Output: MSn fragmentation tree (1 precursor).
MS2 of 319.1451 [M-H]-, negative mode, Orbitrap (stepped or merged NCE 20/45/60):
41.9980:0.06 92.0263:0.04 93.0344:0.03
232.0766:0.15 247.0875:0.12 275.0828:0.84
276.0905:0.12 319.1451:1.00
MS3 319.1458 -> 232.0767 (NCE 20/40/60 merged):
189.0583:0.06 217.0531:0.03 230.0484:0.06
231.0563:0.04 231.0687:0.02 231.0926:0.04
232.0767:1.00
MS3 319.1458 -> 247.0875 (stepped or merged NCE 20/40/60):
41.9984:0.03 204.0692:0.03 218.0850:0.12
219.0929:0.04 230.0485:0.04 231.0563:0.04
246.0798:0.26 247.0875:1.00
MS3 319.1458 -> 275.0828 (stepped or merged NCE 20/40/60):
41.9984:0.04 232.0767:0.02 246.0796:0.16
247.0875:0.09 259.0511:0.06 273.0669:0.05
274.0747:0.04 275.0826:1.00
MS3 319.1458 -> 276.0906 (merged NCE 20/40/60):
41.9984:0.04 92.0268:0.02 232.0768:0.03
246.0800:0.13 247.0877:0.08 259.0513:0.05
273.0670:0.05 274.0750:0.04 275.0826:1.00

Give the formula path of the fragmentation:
C20H19N2O2- -(C4H9NO)-> C16H10NO-
C20H19N2O2- -(C4H8O)-> C16H11N2O-
C20H19N2O2- -(C3H8)-> C17H11N2O2-
C20H19N2O2- -(C3H7)-> C17H12N2O2-
Question: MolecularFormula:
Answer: C20H20N2O2
Question: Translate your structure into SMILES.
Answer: Cc1ccc2c(NC(=O)c3ccc(OC(C)C)cc3)cccc2n1
Question: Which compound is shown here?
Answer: 4-isopropoxy-N-(2-methylquinolin-5-yl)benzamide
